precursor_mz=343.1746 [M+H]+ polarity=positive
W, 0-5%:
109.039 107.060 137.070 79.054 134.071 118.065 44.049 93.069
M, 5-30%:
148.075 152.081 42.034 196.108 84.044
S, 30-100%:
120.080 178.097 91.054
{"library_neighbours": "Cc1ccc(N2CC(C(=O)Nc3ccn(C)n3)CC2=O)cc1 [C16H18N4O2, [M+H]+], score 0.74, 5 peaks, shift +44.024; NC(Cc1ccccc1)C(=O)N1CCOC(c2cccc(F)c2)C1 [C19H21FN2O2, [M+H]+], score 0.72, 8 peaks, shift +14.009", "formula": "C18H22N4O3", "fragments": "178.097 C9H12N3O+; 120.080 C8H10N+; 91.054 C7H7+", "class": "Anilides", "name": "N-METHYL-2-[4-METHYL-2-(MORPHOLIN-4-YL)-6-OXO-1,6-DIHYDROPYRIMIDIN-1-YL]-N-PHENYLACETAMIDE", "smiles": "Cc1cc(=O)n(CC(=O)N(C)c2ccccc2)c(N2CCOCC2)n1", "instrument": "Orbitrap ID-X", "collision_energy": "60% (normalized)"}
